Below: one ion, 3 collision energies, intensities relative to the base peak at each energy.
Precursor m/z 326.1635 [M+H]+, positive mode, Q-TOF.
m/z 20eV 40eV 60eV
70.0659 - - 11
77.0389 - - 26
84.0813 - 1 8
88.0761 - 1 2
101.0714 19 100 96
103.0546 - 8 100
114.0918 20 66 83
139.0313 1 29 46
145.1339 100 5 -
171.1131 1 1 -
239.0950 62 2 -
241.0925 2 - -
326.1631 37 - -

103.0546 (C8H7+) becomes the base peak at high energy, while 145.1339 (C7H17N2O+) holds that role at low energy.
1. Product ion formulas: 239.0950 C12H16ClN2O+; 145.1339 C7H17N2O+; 139.0313 C8H8Cl+; 114.0918 C6H12NO+; 103.0546 C8H7+; 101.0714 C4H9N2O+; 77.0389 C6H5+; 70.0659 C4H8N+
2. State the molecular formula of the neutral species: C16H24ClN3O2
3. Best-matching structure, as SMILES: CC(NC(=O)N(C)CCN1CCOCC1)c1cccc(Cl)c1
4. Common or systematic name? 1-[1-(3-chlorophenyl)ethyl]-3-methyl-3-[2-(morpholin-4-yl)ethyl]urea
